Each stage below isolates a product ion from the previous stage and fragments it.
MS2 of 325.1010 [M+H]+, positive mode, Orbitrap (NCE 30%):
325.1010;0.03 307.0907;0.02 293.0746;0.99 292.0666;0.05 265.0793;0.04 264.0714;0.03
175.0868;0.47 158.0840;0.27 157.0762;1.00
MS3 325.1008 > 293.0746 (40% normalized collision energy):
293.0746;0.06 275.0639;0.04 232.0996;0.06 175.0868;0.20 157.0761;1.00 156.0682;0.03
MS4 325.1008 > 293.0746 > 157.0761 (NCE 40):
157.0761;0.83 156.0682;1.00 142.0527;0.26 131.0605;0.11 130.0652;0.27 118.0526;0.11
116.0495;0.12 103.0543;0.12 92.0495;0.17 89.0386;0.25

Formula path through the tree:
C18H17N2O2S+ -(CH4O)-> C17H13N2OS+ -(C7H4OS)-> C10H9N2+
- Formula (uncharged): C18H16N2O2S
- SMILES: COC(=O)c1ccccc1SCc1nc2ccccc2nc1C
